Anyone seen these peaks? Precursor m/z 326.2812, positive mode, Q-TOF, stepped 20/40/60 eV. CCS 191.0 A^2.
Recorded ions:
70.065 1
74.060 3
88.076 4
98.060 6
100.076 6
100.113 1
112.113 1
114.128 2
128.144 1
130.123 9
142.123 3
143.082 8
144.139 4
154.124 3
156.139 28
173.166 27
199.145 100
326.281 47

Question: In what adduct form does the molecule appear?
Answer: [M+H]+
Question: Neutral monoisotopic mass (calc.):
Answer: 325.2729
Question: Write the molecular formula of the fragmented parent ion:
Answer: C18H36N3O2+
Question: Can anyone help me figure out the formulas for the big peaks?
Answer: 199.145 C10H19N2O2+; 173.166 C9H21N2O+; 156.139 C9H18NO+
Question: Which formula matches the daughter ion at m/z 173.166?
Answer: C9H21N2O+
Question: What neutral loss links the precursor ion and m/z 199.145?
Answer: C8H17N
Question: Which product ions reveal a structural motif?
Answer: 100.076 = methylene-morpholinium
Question: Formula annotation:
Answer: C18H35N3O2
Question: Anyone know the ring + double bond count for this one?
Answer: 3
Question: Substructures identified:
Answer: tertiary amine; urea; morpholine
Question: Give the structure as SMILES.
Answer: CC(C)CN1CCOC(CNC(=O)NCCC2CCCCC2)C1
